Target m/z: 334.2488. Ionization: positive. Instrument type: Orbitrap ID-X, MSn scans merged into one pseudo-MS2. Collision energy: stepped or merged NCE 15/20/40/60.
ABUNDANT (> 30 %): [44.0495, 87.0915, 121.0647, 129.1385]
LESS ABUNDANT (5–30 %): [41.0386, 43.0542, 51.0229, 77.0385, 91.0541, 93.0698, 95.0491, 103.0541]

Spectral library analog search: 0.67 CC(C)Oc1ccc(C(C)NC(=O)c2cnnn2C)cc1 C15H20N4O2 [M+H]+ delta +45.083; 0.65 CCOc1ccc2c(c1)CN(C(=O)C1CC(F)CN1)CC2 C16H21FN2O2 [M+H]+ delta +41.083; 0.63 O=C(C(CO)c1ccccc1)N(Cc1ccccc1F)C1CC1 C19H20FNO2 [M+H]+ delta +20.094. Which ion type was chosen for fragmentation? [M+H]+. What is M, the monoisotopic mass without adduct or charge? 333.2416. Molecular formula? C19H31N3O2. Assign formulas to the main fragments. 129.1385 C7H17N2+, 121.0647 C8H9O+, 103.0541 C8H7+, 95.0491 C6H7O+, 87.0915 C4H11N2+, 77.0385 C6H5+, 51.0229 C4H3+, 44.0495 C2H6N+. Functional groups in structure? tertiary amine, urea, benzene ring, piperazine. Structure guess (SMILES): CC(C)Oc1ccc(C(C)NC(=O)N2CCN(C(C)C)CC2)cc1.
